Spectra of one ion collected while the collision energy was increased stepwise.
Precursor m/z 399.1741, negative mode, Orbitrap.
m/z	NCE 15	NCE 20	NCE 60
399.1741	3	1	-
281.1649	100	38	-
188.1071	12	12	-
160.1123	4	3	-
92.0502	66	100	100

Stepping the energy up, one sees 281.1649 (C18H21N2O-) lose its lead to 92.0502 (C6H6N-).
{"adduct": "[M-H]-", "fragments": "281.1649 C18H21N2O-; 188.1071 C12H14NO-; 92.0502 C6H6N-", "formula": "C22H28N2O3S", "smiles": "CC(C)(C)c1ccc(CN(C(=O)Nc2ccccc2)C2CCS(=O)(=O)C2)cc1"}
